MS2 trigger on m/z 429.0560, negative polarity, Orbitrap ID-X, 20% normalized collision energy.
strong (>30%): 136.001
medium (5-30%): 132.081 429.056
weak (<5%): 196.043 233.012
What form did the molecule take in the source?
[M-H]-
Which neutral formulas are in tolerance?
C18H17F3N2O3S2 (0.0 ppm), C13H24Cl2F3N2O2PS (+1.7 ppm), C15H10F4N6O5 (-3.7 ppm), C17H22ClF3O3S2 (-4.2 ppm); 171 CHNOPSFCl formulas within 5 ppm
Which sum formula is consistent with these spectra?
C18H17F3N2O3S2
Output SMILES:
Cc1sc(-c2cc(C(F)(F)F)on2)cc1S(=O)(=O)NCC(C)c1ccccc1
